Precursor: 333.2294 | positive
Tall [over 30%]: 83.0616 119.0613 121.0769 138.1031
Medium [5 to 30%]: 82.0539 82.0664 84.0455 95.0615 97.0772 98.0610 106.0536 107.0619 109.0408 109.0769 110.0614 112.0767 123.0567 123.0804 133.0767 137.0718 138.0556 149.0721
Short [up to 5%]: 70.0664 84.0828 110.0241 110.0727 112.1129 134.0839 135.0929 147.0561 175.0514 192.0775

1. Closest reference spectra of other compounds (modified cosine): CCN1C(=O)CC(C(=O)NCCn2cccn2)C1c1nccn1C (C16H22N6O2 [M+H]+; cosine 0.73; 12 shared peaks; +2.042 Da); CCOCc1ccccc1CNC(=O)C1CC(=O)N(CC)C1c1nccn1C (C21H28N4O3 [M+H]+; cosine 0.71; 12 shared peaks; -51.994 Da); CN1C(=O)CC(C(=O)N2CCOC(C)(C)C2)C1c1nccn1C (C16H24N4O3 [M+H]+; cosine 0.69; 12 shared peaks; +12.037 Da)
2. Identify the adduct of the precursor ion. [M+H]+
3. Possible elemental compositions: C15H29FN4O3 (-0.7 ppm), C18H28N4O2 (+2.7 ppm), C13H29ClN8 (+5.3 ppm); 14 CHNOPSFCl formulas within 10 ppm
4. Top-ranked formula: C18H28N4O2
5. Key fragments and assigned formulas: 138.1031 C7H12N3+, 121.0769 C7H9N2+, 119.0613 C7H7N2+, 97.0772 C5H9N2+, 83.0616 C4H7N2+
6. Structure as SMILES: CCCN(CC1CC1)C(=O)C1CC(=O)N(CC)C1c1nccn1C
7. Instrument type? Bruker timsTOF Pro 2
8. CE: 60 eV
9. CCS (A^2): 183.6
